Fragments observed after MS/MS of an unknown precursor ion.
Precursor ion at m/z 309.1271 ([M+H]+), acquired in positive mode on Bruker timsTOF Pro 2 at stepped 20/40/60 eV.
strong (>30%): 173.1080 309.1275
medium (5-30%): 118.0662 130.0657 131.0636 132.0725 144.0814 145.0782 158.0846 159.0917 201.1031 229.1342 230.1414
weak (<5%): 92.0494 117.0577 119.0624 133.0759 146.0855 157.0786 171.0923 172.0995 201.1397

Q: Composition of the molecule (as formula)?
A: C15H20N2O3S
Q: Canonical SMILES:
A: C1(N2CCN(C(=O)C(C)S(C)(=O)=O)c3ccccc32)CC1
